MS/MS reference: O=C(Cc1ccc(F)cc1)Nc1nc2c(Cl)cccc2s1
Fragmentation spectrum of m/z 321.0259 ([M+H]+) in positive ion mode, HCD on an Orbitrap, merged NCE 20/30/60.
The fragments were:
86.006 3
109.045 24
122.006 3
150.024 7
184.993 100
321.027 20
